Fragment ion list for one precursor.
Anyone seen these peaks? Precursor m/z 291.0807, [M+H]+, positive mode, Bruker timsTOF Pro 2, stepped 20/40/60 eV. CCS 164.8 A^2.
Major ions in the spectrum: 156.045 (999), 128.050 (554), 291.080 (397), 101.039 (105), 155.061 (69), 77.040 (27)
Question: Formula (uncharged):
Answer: C14H14N2O3S
Question: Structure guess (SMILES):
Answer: O=C(NC1CCS(=O)(=O)C1)c1cccc2cccnc12
